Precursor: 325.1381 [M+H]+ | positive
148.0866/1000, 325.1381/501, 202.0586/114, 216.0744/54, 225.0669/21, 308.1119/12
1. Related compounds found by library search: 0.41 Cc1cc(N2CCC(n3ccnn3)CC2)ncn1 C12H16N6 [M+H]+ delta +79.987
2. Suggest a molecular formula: C14H15F3N6
3. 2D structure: Cc1ccc(N2CC(N(C)c3nccc(C(F)(F)F)n3)C2)nn1
4. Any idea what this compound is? N-methyl-N-[1-(6-methylpyridazin-3-yl)azetidin-3-yl]-4-(trifluoromethyl)pyrimidin-2-amine
5. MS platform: Orbitrap ID-X
6. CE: 20% (normalized)
